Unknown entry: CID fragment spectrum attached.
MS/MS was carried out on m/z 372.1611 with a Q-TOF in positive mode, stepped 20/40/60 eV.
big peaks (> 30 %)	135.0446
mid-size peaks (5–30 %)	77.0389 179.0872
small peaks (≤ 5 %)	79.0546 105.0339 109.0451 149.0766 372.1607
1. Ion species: [M+H]+
2. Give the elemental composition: C21H22FNO4
3. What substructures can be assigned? amide; benzene ring; aryl fluoride
4. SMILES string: CN(Cc1ccc2c(c1)OCO2)C(=O)C1(c2cccc(F)c2)CCOCC1
5. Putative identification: N-[(1,3-dioxaindan-5-yl)methyl]-4-(3-fluorophenyl)-N-methyloxane-4-carboxamide
